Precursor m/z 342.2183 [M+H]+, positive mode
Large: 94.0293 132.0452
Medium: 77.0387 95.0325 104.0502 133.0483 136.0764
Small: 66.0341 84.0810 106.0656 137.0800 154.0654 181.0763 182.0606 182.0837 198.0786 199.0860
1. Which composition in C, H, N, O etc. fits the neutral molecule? C20H27N3O2
2. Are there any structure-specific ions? 77.0387 = phenyl
3. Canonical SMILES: CC(C)n1cccc1C(=O)Nc1ccccc1CN1CCC(O)CC1
4. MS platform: Bruker timsTOF Pro 2
5. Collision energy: 60 eV
6. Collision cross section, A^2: 183.0
